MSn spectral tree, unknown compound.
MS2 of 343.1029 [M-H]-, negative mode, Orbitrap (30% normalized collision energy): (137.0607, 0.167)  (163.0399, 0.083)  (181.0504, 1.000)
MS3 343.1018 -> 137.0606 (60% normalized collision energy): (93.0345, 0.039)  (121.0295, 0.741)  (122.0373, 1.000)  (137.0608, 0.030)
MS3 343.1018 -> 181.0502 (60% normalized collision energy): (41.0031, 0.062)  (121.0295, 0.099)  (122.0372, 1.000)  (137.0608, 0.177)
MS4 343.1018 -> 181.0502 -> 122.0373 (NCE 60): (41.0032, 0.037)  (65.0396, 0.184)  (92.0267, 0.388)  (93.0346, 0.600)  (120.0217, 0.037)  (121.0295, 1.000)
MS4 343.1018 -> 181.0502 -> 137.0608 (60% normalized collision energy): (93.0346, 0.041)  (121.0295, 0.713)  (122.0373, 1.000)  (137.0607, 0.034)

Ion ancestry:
C15H19O9- -(C7H10O7)-> C8H9O2-
C15H19O9- -(C6H10O5)-> C9H9O4- -(C2H3O2)-> C7H6O2-
C15H19O9- -(C6H10O5)-> C9H9O4- -(CO2)-> C8H9O2-
{"formula": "C15H20O9", "smiles": "O=C(O)CCc1cccc(O)c1OC1OC(CO)C(O)C(O)C1O"}
